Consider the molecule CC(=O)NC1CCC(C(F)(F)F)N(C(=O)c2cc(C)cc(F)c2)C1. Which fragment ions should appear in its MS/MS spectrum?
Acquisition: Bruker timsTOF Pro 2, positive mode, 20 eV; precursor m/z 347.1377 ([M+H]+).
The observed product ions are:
347.1385 ... 22
305.1276 ... 4
193.0959 ... 8
152.0688 ... 29
137.0403 ... 100
109.0452 ... 3
Collision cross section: 171.2
